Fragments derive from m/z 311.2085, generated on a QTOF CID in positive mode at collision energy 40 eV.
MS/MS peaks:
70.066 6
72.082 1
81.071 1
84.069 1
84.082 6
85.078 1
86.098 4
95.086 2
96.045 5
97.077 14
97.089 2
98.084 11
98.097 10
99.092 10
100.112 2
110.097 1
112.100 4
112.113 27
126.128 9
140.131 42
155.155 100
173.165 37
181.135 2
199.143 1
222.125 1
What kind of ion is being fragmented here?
[M+H]+
Uncharged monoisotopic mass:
310.2005
Formula, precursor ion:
C15H27N4O3+
Which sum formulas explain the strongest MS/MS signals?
173.165 C9H21N2O+; 155.155 C9H19N2+; 140.131 C8H16N2+; 112.113 C7H14N+; 99.092 C5H11N2+; 98.097 C6H12N+; 98.084 C5H10N2+; 97.077 C5H9N2+
m/z 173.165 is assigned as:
C9H21N2O+
Loss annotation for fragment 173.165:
C6H6N2O2
Formula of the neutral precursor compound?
C15H26N4O3
Ring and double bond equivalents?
5
Groups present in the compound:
alcohol; tertiary amine; urea; piperazine
What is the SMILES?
Cc1cc(CNC(=O)N2CCN(CC(C)(C)O)CC2C)on1
